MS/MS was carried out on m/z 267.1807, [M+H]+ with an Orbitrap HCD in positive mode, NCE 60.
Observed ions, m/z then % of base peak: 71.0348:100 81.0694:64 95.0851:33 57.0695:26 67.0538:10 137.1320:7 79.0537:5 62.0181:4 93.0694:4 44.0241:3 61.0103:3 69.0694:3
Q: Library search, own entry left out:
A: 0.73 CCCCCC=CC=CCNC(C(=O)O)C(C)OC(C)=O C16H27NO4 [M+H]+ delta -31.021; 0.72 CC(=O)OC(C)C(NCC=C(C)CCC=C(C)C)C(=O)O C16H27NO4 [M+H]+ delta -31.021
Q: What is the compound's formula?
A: C13H22N4O2
Q: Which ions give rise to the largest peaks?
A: 137.1320 C10H17+; 95.0851 C7H11+; 93.0694 C7H9+; 81.0694 C6H9+; 79.0537 C6H7+; 71.0348 CH3N4+; 67.0538 C5H7+; 57.0695 C4H9+
Q: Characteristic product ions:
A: 57.0695 = butyl cation
Q: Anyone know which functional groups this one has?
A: carboxylic acid
Q: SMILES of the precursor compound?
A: CC(C)(C)C1CCC(CC(=O)O)(n2cnnn2)CC1
